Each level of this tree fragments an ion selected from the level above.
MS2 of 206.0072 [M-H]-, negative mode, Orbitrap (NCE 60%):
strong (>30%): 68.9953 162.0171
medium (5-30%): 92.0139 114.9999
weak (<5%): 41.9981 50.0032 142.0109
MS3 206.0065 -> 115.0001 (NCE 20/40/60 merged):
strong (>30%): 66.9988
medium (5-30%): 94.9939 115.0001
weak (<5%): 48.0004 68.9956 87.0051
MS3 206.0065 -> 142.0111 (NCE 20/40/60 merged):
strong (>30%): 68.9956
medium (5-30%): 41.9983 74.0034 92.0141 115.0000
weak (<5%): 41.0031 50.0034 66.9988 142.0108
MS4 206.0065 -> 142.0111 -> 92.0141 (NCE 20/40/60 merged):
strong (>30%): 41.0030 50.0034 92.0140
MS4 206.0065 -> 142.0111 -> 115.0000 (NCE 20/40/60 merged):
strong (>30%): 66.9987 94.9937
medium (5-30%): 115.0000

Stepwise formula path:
C7H3F3NO3- -(CHFO2)-> C6H2F2NO- -(CF2)-> C5H2NO-
C7H3F3NO3- -(CHFO2)-> C6H2F2NO- -(CHN)-> C5HF2O-
What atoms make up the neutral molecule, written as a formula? C7H4F3NO3. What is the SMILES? O=C(O)c1ccc(C(F)(F)F)[nH]c1=O.
